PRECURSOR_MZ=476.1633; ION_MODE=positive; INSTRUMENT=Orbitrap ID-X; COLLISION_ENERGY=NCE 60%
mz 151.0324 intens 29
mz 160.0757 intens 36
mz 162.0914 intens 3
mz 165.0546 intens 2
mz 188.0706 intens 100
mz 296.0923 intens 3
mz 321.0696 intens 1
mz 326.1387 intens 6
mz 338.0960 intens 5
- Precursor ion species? [M+H]+
- Monoisotopic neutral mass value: 475.1566
- What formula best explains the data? C26H25N3O4S
- Give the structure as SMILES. COc1ccc(C2C(C(=O)Nc3nc4ccccc4s3)=C(C)NC3=C2C(=O)CCC3)c(OC)c1
- Molecule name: N-(1,3-BENZOTHIAZOL-2-YL)-4-(2,4-DIMETHOXYPHENYL)-2-METHYL-5-OXO-1,4,5,6,7,8-HEXAHYDROQUINOLINE-3-CARBOXAMIDE
